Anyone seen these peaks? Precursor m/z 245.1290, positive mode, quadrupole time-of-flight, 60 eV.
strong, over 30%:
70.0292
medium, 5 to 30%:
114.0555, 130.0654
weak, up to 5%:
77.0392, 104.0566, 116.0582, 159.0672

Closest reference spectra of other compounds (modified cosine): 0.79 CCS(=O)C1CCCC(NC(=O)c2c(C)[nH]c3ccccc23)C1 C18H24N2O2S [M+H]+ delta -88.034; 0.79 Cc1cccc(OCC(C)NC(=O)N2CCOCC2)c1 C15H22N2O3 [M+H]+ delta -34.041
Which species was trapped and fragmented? [M+H]+
What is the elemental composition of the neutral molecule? C14H16N2O2
State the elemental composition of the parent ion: C14H17N2O2+
Assigned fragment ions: 130.0654 C9H8N+, 70.0292 C3H4NO+
Do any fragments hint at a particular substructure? 77.0392 = phenyl
Moieties: amide, methoxy, nitrile, benzene ring
Name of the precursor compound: 3-(5-methoxy-2,3-dihydro-1H-indol-1-yl)-2,2-dimethyl-3-oxopropanenitrile
Molecular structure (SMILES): COc1ccc2c(c1)CCN2C(=O)C(C)(C)C#N
